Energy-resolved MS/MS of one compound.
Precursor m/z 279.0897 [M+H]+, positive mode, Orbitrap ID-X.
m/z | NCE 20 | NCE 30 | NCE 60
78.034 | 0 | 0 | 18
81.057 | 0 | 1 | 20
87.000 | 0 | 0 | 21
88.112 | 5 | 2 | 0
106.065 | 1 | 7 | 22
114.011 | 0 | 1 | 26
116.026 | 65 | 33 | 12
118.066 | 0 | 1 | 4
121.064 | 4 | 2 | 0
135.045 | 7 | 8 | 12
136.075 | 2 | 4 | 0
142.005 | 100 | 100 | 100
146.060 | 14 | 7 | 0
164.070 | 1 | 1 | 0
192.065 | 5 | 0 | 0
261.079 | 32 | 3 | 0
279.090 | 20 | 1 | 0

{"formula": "C14H15ClN2O2", "name": "4-chloro-N-[4-(2-hydroxyethyl)phenyl]-1-methyl-1H-pyrrole-2-carboxamide", "smiles": "Cn1cc(Cl)cc1C(=O)Nc1ccc(CCO)cc1"}
